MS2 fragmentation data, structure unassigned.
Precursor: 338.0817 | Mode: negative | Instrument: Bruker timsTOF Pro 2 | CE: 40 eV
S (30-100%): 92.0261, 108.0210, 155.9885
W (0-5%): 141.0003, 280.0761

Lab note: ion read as [M-H]-, so M = 338.0817 + 1.0073 = 339.0890 Da.
Elemental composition C14H17N3O5S (+0.3 ppm, RDBE 8), picked from 87 formulas within 10 ppm.
MS2 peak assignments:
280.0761 C12H14N3O3S-, loss of C2H2O2
155.9885 C4H2N3O2S-, loss of C10H14O3
92.0261 C4H2N3-, loss of C10H14O5S
Portions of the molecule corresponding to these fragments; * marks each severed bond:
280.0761 *Oc1ccc(S(=O)(=O)N(CC)c2cnn(C)c2)cc1
155.9885 *N(c1cnn(C)c1)S(*)(=O)=O
92.0261 *N(*)c1cnn(C)c1
The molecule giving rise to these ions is CCN(c1cnn(C)c1)S(=O)(=O)c1ccc(OCC(=O)O)cc1 (C14H17N3O5S).
